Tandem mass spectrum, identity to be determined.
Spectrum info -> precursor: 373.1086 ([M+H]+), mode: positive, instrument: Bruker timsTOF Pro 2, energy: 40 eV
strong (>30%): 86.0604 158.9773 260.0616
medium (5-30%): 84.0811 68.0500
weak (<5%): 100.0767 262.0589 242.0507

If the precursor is [M+H]+, then M = 373.1086 - 1.0073 = 372.1013 Da.
My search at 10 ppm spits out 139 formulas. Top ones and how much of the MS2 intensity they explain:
C11H20N2O12 -0.8 ppm, 100%
C17H22Cl2N2O3 +1.5 ppm, 100%
C10H15F3N6O6 +2.2 ppm, 100%
Fragment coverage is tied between C17H22Cl2N2O3 and C11H20N2O12; the assignment is C17H22Cl2N2O3 (+1.5 ppm, RDBE 7).
Interpreting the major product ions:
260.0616 C12H16Cl2NO+, loss of C5H7NO2
158.9773 C7H5Cl2+, loss of C10H18N2O3
86.0604 C4H8NO+, loss of C13H15Cl2NO2
84.0811 C5H10N+, loss of C12H13Cl2NO3; tetrahydropyridinium (piperidine type)
68.0500 C4H6N+, loss of C13H17Cl2NO3
Proposed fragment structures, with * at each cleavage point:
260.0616 *N1CCC(OCc2ccc(Cl)c(Cl)c2)CC1
158.9773 *Cc1ccc(Cl)c(Cl)c1
86.0604 *C1CC(O)CN1
84.0811 *C1CCN(*)CC1
Our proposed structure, O=C(C1CC(O)CN1)N1CCC(OCc2ccc(Cl)c(Cl)c2)CC1, matches the formula C17H22Cl2N2O3.
